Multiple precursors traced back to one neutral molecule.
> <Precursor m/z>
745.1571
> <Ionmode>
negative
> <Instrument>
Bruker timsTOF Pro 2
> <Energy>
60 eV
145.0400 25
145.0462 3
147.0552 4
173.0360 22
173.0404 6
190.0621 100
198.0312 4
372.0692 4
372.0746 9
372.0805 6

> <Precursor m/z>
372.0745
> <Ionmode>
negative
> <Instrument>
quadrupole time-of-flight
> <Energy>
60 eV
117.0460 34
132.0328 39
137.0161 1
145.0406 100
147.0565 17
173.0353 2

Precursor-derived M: 373.0822 from 745.1571 as [2M-H]-, 373.0818 from 372.0745 as [M-H]-.
From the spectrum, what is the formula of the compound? C18H16ClN3O4. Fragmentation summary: from the [2M-H]- precursor, 190.0621 C9H8N3O2-; 173.0360 C9H5N2O2-; 147.0552 C8H7N2O-; 145.0400 C8H5N2O-. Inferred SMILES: O=C(O)CC(NC(=O)Cn1c(=O)[nH]c2ccccc21)c1cccc(Cl)c1. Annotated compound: 3-(3-chlorophenyl)-3-[2-(2-oxo-2,3-dihydro-1H-1,3-benzodiazol-1-yl)acetamido]propanoic acid.
